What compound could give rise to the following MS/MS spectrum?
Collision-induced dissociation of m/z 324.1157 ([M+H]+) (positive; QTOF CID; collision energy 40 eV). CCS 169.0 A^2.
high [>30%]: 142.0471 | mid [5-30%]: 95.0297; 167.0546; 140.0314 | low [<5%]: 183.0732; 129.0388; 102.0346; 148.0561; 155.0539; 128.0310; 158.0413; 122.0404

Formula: C15H15F2N3O3
Smiles: CCCc1nn(C2CCN(c3c(F)cccc3F)C2=O)c(=O)o1
Name: 3-[1-(2,6-difluorophenyl)-2-oxopyrrolidin-3-yl]-5-propyl-2,3-dihydro-1,3,4-oxadiazol-2-one
